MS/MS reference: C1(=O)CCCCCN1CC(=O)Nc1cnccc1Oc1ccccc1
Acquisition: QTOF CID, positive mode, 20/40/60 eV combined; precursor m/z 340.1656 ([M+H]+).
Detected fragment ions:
(154.0868,100) "C8H12NO2+"
(126.0920,98) "C7H12NO+"
(98.0975,74) "C6H12N+"
(340.1668,63) "C19H22N3O3+"
(187.0875,51) "C11H11N2O+"
